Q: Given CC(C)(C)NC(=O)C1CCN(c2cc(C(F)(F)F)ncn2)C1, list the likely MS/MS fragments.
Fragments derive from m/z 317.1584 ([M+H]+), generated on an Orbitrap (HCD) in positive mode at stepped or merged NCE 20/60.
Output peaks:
[57.070, 2] "C4H9+"
[164.043, 2] "C5H5F3N3+"
[176.043, 7] "C6H5F3N3+"
[197.076, 8]
[216.075, 8] "C9H9F3N3+"
[226.059, 4] "C10H7F3N3+"
[232.069, 3] "C9H9F3N3O+"
[244.069, 9] "C10H9F3N3O+"
[261.096, 44] "C10H12F3N4O+"
[317.158, 100] "C14H20F3N4O+"
